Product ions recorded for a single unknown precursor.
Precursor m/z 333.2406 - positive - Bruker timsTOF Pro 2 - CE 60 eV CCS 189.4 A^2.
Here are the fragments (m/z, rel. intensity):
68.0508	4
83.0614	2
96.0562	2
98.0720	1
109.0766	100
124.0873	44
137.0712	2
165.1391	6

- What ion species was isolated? [M+H]+
- Identify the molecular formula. C17H28N6O
- So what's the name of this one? 2-[3,5-dimethyl-1-(2-methylpropyl)-1H-pyrazol-4-yl]-N-[3-(4-methyl-4H-1,2,4-triazol-3-yl)propyl]acetamide
- What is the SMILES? Cc1nn(CC(C)C)c(C)c1CC(=O)NCCCc1nncn1C
